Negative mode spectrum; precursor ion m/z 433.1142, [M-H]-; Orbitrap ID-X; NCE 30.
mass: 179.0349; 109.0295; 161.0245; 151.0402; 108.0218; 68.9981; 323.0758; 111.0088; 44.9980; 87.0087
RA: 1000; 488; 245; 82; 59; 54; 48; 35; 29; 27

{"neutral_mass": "434.1213", "fragments": "323.0758 C15H15O8-; 179.0349 C9H7O4-; 161.0245 C9H5O3-; 151.0402 C8H7O3-; 111.0088 C5H3O3-; 109.0295 C6H5O2-; 108.0218 C6H4O2-; 68.9981 C3HO2-", "formula": "C21H22O10", "name": "Robustaside D", "smiles": "O=C1C=CC(O)(C=CC(=O)OCC2OC(Oc3ccc(O)cc3)C(O)C(O)C2O)C=C1", "main_genus": "Grevillea"}
